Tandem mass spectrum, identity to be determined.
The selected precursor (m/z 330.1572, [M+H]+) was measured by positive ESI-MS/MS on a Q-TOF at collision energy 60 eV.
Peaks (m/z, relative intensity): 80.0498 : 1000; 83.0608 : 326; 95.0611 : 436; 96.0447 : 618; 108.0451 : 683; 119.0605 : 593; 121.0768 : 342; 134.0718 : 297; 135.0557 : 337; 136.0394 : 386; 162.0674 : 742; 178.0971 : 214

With [M+H]+ as the ion type, we get M = 330.1572 - 1.0073 = 329.1499.
Of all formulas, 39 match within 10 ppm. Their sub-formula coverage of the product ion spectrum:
C13H20FN5O4 0.0 ppm, 100%
C14H24N3O4P -1.6 ppm, 100%
C16H19N5O3 +3.4 ppm, 100%
C11H20ClN9O +6.0 ppm, 100%
Fragment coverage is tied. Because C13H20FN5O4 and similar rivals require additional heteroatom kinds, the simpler C16H19N5O3 is chosen (+3.4 ppm; RDBE 10).
Explaining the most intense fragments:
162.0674 C8H8N3O+, loss of C8H12N2O2
119.0605 C7H7N2+, loss of C9H13N3O3
108.0451 C6H6NO+, loss of C10H14N4O2
96.0447 C5H6NO+, loss of C11H14N4O2
80.0498 C5H6N+, loss of C11H14N4O3
Structure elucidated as CN1C(=O)CC(NC(=O)c2cc(C3CC3)no2)C1c1ccnn1C; its formula is C16H19N5O3.
